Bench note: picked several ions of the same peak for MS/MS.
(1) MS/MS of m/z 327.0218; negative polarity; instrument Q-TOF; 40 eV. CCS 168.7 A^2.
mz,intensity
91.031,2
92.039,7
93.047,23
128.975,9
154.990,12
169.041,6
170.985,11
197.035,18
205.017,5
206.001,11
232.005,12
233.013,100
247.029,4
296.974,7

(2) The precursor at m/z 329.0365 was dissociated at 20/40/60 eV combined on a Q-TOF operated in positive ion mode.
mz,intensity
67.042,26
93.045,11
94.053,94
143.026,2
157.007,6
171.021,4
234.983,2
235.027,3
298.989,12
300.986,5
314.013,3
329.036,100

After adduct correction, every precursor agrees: 328.0291 from 327.0218 as [M-H]-, 328.0292 from 329.0365 as [M+H]+.
Which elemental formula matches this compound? C13H13ClN2O4S
Exercise: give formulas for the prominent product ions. from the [M+H]+ precursor, 298.989 C11H8ClN2O4S+; 171.021 C8H8ClO2+; 157.007 C5H5N2O2S+; 94.053 C5H6N2+; 93.045 C5H5N2+
Best-matching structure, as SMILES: COc1cc(S(=O)(=O)Nc2cccnc2)c(OC)cc1Cl
